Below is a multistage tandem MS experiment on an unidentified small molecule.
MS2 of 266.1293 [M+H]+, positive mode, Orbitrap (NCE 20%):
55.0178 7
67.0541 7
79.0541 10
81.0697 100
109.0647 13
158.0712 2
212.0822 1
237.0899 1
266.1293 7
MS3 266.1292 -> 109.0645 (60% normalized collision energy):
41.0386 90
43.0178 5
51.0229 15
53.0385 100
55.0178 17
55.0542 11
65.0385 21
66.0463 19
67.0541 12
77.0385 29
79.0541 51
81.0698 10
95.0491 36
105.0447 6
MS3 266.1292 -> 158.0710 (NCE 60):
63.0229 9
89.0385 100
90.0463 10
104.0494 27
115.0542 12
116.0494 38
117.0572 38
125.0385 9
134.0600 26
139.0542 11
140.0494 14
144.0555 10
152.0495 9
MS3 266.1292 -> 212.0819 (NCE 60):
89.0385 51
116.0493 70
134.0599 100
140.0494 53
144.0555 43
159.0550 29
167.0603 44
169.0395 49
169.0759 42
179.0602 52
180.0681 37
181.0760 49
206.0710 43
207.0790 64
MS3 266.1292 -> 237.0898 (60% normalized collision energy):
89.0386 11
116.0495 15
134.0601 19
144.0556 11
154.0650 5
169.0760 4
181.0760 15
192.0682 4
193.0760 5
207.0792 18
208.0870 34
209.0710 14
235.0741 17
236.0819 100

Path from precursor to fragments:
C16H16N3O+ -(C7H8O)-> C9H8N3+
C16H16N3O+ -(C4H6)-> C12H10N3O+
C16H16N3O+ -(C2H5)-> C14H11N3O+
Predicted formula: C16H15N3O. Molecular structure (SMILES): c1c[nH]c2cccc(-c3noc(C4CC4C4CC4)n3)c12. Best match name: 4-{5-[(1R,2S)-[1,1'-bi(cyclopropane)]-2-yl]-1,2,4-oxadiazol-3-yl}-1H-indole.
